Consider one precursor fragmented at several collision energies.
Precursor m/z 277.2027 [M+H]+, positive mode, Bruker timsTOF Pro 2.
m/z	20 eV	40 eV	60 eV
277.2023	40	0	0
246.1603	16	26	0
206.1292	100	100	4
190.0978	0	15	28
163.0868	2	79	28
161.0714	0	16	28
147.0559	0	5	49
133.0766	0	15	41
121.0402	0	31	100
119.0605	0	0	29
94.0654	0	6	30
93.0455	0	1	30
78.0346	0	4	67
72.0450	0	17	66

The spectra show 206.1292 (C11H16N3O+) as the strongest signal at low energy, with 121.0402 (C6H5N2O+) taking its place at high energy.
- Interpreted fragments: 246.1603 C14H20N3O+; 206.1292 C11H16N3O+; 190.0978 C10H12N3O+; 163.0868 C9H11N2O+; 161.0714 C9H9N2O+; 147.0559 C8H7N2O+; 133.0766 C8H9N2+; 121.0402 C6H5N2O+
- Neutral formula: C15H24N4O
- Top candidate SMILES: CC1CN(c2ccc(C(=O)N(C)C)cn2)CC(C)N1C
- Exam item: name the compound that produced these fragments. N,N-dimethyl-6-[(3R,5S)-3,4,5-trimethylpiperazin-1-yl]pyridine-3-carboxamide
